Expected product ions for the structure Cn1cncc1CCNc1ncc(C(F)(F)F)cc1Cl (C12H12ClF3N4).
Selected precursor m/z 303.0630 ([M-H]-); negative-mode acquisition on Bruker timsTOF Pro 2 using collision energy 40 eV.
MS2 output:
- intense (30-100%): 159.0169 [C6H2F3N2-], 194.9939 [C6H3ClF3N2-]
- moderate (5-30%): 112.0003, 174.9865 [C6H2ClF2N2-]
- faint (0-5%): 93.0464 [C5H5N2-], 303.0583
Collision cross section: 162.0
